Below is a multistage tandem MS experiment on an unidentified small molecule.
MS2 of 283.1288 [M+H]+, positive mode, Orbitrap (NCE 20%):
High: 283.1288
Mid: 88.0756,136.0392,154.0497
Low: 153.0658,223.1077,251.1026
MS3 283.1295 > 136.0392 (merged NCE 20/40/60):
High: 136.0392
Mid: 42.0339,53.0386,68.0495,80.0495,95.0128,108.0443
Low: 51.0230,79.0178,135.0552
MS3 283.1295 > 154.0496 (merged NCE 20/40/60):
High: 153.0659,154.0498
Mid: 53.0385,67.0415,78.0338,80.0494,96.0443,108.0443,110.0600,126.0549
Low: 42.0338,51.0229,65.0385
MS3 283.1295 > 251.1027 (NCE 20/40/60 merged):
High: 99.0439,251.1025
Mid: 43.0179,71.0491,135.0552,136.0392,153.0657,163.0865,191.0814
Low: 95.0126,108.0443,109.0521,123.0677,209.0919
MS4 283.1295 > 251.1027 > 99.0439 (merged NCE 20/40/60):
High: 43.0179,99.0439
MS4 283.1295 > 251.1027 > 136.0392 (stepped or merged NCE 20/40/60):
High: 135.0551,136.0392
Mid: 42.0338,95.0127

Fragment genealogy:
C13H19N2O5+ -(C6H13NO3)-> C7H6NO2+
C13H19N2O5+ -(C6H11NO2)-> C7H8NO3+
C13H19N2O5+ -(CH4O)-> C12H15N2O4+ -(C7H8N2O2)-> C5H7O2+
C13H19N2O5+ -(CH4O)-> C12H15N2O4+ -(C5H9NO2)-> C7H6NO2+
Which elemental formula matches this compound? C13H18N2O5. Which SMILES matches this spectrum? COCC(C)(CC(=O)O)NC(=O)c1ccc(=O)n(C)c1.
